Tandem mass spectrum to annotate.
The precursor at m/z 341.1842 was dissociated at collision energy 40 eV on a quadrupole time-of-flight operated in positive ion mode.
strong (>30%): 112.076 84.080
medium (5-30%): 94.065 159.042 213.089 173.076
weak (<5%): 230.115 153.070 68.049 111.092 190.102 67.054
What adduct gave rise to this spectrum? [M+H]+. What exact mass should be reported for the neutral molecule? 340.1762. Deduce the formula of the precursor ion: C18H24F3N2O+. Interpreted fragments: 213.089 C12H12F3+; 159.042 C8H6F3+; 112.076 C6H10NO+; 94.065 C6H8N+; 84.080 C5H10N+. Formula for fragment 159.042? C8H6F3+. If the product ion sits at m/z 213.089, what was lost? C6H12N2O. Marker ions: 84.080 = tetrahydropyridinium (piperidine type). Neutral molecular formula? C18H23F3N2O. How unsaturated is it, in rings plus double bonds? 7. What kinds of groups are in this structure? amide, secondary amine, benzene ring, piperidine, trifluoromethyl. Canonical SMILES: O=C(NC1CCCC1c1ccccc1C(F)(F)F)C1CCNCC1.
